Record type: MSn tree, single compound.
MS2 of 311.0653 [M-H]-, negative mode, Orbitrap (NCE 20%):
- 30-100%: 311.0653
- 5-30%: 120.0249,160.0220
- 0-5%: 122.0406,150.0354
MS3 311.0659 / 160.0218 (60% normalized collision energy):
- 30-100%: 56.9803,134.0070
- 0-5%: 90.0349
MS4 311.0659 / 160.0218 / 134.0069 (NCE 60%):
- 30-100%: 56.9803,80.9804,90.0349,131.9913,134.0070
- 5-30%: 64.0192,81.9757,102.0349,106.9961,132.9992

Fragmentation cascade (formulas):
C17H12FN2OS-, minus C8H6FNO gives C9H6NS-, minus C2H2 gives C7H4NS-
Based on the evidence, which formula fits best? C17H13FN2OS
Best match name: N-[(4-FLUOROPHENYL)METHYL]-6-(THIOPHEN-3-YL)PYRIDINE-3-CARBOXAMIDE
Any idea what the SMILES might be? O=C(NCc1ccc(F)cc1)c1ccc(-c2ccsc2)nc1
